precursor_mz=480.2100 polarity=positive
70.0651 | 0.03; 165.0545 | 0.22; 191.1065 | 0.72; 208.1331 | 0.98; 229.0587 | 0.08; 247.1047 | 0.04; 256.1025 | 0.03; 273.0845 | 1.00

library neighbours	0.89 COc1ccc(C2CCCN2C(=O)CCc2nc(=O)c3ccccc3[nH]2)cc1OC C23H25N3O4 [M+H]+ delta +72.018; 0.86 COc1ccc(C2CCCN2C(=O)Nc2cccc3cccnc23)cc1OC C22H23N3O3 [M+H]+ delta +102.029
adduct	[M+H]+
neutral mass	479.2032
candidate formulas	C28H31FNO3P (+0.3 ppm), C24H28F3N3O4 (-1.0 ppm), C24H34ClF4NS (-2.0 ppm), C19H37ClF2NO6P (+2.5 ppm), C20H35F5NO2PS (-4.0 ppm); 117 CHNOPSFCl formulas within 5 ppm
formula	C24H28F3N3O4
precursor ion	C24H29F3N3O4+
fragments	273.0845 C12H12F3N2O2+, 229.0587 C10H8F3N2O+, 208.1331 C12H18NO2+, 191.1065 C12H15O2+, 70.0651 C4H8N+
groups	methoxy; aniline nitrogen; urea; benzene ring; morpholine; pyrrolidine; trifluoromethyl
smiles	COc1ccc(C2CCCN2C(=O)Nc2cc(C(F)(F)F)ccc2N2CCOCC2)cc1OC
instrument	Orbitrap ID-X
collision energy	30% (normalized)
